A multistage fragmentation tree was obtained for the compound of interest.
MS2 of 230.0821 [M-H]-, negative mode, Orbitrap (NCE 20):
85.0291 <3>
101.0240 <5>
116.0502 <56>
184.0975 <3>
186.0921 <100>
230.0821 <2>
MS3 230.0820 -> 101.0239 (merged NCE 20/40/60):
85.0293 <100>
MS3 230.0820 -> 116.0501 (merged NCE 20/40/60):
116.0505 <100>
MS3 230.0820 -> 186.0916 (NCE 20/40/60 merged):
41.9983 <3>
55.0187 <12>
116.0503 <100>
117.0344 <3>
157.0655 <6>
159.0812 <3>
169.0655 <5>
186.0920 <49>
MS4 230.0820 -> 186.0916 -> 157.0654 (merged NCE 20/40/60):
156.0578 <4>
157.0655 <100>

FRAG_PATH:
C13H12NO3- -(C9H7N)-> C4H5O3-
C13H12NO3- -(C5H6O3)-> C8H6N-
C13H12NO3- -(CO2)-> C12H12NO- -(CH3N)-> C11H9O-
Question: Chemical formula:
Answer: C13H13NO3
Question: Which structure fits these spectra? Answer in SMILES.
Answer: O=C(O)C1(C(=O)N2Cc3ccccc3C2)CC1
Question: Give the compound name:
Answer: 1-(isoindoline-2-carbonyl)cyclopropanecarboxylic acid
